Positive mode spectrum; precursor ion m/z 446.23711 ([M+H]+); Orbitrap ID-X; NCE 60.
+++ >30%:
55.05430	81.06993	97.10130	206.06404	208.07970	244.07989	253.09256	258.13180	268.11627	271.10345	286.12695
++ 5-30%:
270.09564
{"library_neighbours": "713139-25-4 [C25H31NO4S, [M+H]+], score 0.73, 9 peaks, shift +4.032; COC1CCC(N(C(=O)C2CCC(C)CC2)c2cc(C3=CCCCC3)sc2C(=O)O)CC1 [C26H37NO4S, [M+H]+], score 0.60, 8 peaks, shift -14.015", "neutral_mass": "445.2287", "candidate_formulas": "C25H35NO4S (+2.6 ppm), C16H40N5O3PS2 (-2.7 ppm), C18H35F3N3O4P (-4.3 ppm), C26H28FN5O (+4.6 ppm); 53 CHNOPSFCl formulas within 5 ppm", "formula": "C25H35NO4S", "rdbe": "9", "class": "Organoheterocyclic compounds > Thiophenes > Thiophene carboxylic acids and derivatives", "smiles": "CC1CCC(C(=O)N(c2cc(C#CC(C)(C)C)sc2C(=O)O)C2CCC(O)CC2)CC1", "name": "Lomibuvir"}
